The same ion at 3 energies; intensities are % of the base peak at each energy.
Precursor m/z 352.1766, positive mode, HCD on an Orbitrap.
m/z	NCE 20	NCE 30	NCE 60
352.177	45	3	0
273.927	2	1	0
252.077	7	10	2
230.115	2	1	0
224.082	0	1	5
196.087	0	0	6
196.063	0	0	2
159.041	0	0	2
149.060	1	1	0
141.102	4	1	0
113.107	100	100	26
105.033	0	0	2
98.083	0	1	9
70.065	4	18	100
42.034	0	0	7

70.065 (C4H8N+) becomes the base peak at high energy, while 113.107 (C6H13N2+) holds that role at low energy.
1. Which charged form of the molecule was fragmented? [M+H]+
2. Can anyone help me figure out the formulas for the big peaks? 113.107 C6H13N2+, 70.065 C4H8N+
3. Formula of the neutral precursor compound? C19H21N5O2
4. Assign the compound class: 1,4-benzodiazepines
5. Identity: pirenzepine
6. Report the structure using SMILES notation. c1ccc2c(c1)C(=O)Nc1cccnc1N2C(=O)CN1CCN(C)CC1
